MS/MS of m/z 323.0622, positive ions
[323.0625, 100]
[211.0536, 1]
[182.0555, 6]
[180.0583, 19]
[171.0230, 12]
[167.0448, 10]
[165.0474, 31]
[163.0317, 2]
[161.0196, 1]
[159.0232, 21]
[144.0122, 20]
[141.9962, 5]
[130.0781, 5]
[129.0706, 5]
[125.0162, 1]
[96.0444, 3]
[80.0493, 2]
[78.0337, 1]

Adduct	[M+H]+
Candidate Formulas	C12H18O6S2 (+1.4 ppm), C15H15ClN2O2S (+2.0 ppm), C13H14N4O2S2 (-2.8 ppm), C17H16Cl2O2 (+6.8 ppm), C10H13ClF2N6S (-9.2 ppm); 99 CHNOPSFCl formulas within 10 ppm
Formula	C15H15ClN2O2S
Precursor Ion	C15H16ClN2O2S+
Fragments	180.0583 C10H11ClN+, 165.0474 C8H9N2S+, 144.0122 C5H6NO2S+, 130.0781 C10H10+, 129.0706 C10H9+
Groups	sulfonamide, benzene ring, pyridine, aryl chloride
Smiles	O=S(=O)(NC(c1ccc(Cl)cc1)C1CC1)c1cccnc1
Instrument	Bruker timsTOF Pro 2
Collision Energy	20 eV
Ccs	169.1
